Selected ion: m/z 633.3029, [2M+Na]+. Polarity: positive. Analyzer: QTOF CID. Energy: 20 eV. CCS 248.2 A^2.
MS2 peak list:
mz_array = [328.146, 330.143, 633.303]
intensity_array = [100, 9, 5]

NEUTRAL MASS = 305.1562
FORMULA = C16H23N3OS
PRECURSOR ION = C32H46N6NaO2S2+
FRAGMENTS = 328.146 C16H23N3NaOS+
